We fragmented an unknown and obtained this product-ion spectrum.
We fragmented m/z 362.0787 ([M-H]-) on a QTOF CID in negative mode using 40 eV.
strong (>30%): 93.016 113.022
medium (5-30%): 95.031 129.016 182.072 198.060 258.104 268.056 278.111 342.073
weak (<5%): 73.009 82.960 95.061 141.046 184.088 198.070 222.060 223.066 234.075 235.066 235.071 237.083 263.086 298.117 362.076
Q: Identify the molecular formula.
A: C17H15F2N3O2S
Q: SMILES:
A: N(c1ccccc1-n1nc(C)cc1C)S(=O)(=O)c1c(F)cccc1F
